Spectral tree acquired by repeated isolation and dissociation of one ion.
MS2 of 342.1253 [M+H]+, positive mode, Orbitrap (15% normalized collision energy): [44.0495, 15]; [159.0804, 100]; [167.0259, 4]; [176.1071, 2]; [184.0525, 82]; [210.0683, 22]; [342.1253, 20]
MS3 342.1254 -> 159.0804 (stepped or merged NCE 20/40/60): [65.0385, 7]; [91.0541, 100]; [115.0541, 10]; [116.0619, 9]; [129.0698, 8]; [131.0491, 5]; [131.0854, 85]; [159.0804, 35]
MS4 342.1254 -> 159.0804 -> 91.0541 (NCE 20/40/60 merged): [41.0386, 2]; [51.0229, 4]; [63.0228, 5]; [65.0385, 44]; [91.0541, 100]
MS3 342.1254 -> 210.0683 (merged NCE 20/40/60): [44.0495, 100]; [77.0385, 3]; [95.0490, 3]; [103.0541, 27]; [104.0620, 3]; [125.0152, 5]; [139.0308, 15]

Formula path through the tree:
C20H21ClNO2+ -(C9H10ClNO)-> C11H11O+ -(C4H4O)-> C7H7+
C20H21ClNO2+ -(C9H8O)-> C11H13ClNO+
Q: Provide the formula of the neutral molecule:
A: C20H20ClNO2
Q: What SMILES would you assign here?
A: CC(Cc1cc2ccccc2o1)NC(=O)CCc1cccc(Cl)c1
Q: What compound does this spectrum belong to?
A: N-[1-(1-benzofuran-2-yl)propan-2-yl]-3-(3-chlorophenyl)propanamide
